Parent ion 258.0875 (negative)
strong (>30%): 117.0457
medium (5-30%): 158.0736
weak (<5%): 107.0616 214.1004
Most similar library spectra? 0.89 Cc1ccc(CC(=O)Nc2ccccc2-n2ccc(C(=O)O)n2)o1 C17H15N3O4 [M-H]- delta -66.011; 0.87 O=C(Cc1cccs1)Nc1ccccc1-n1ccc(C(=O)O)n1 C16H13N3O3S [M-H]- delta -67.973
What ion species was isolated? [M-H]-
Neutral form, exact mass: 259.0957
Formula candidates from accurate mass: C8H14ClN7O (-0.2 ppm), C13H13N3O3 (-3.5 ppm), C7H18ClN3O5 (+4.9 ppm), C9H9N9O (+6.8 ppm), C9H17N5S2 (+8.6 ppm); 19 CHNOPSFCl formulas within 10 ppm
Give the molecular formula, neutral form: C13H13N3O3
Which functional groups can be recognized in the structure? carboxylic acid, amide, benzene ring, pyrazole
Record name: 1-(2-propanamidophenyl)-1H-pyrazole-3-carboxylic acid
Structure, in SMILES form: CCC(=O)Nc1ccccc1-n1ccc(C(=O)O)n1
Which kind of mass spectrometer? Bruker timsTOF Pro 2
Which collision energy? 20/40/60 eV combined
CCS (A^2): 219.7
